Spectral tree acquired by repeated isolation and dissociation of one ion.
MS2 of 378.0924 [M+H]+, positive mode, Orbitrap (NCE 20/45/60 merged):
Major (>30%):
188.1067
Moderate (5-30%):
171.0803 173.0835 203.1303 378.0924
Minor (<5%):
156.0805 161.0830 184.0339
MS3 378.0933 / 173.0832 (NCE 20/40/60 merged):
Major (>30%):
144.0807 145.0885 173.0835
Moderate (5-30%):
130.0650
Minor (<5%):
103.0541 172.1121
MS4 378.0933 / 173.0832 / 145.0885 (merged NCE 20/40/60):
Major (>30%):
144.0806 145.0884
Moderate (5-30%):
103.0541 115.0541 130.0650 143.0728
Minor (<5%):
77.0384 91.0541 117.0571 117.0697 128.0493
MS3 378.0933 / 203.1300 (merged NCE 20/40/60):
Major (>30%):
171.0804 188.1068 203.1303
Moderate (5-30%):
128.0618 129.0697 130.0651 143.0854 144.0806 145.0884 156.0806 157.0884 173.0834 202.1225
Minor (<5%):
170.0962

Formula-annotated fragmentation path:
C19H21ClNO3S+, minus C6H4ClO2S gives C13H17NO+
- what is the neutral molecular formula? C19H20ClNO3S
- Compound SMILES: COc1cccc2c1N(S(=O)(=O)c1ccc(Cl)cc1)C(C)(C)C=C2C
